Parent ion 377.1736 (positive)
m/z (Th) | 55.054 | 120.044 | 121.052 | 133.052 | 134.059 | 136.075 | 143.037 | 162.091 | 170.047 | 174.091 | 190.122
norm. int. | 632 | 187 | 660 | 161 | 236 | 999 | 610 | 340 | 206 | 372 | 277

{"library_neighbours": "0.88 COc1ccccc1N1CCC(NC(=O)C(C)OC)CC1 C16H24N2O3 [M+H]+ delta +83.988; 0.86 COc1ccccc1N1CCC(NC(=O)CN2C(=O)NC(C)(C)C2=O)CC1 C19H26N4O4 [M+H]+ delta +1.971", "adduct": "[M+H]+", "formula": "C19H25ClN4O2", "precursor_ion": "C19H26ClN4O2+", "rdbe": "9", "groups": "amide; methoxy; aniline nitrogen; benzene ring; piperidine; pyrazole; aryl chloride", "smiles": "COc1ccccc1N1CCC(NC(=O)Cn2nc(C)c(Cl)c2C)CC1", "instrument": "Orbitrap ID-X", "collision_energy": "60% (normalized)"}
